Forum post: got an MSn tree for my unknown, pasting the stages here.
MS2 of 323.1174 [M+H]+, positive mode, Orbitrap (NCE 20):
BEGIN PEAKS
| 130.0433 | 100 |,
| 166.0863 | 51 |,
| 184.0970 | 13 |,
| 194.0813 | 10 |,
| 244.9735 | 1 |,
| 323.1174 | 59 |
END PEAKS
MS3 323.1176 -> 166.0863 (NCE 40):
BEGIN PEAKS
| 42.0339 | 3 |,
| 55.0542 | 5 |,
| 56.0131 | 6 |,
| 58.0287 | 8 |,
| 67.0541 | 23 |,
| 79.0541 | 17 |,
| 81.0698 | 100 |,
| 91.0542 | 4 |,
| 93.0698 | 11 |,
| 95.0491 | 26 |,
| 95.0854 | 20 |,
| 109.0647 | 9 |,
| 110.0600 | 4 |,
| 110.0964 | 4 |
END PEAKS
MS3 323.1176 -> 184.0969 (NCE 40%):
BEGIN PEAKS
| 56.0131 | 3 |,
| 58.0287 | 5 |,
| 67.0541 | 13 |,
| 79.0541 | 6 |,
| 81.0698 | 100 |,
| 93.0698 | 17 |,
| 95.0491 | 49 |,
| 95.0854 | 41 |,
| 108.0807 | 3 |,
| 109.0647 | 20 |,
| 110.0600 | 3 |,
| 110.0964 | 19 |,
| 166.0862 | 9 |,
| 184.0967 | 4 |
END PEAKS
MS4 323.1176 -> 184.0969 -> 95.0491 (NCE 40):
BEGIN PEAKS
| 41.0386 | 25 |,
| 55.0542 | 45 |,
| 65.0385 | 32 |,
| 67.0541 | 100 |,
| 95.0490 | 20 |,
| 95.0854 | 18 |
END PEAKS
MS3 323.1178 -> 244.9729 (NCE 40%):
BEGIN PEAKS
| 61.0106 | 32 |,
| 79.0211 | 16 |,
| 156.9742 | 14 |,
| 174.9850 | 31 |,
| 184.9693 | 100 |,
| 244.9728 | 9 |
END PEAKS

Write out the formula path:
C14H19N4O3S+ -(C5H7N3OS)-> C9H12NO2+
Formula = C14H18N4O3S
Smiles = CCc1nnc(NC(=O)CN2C(=O)C3CCCCC3C2=O)s1
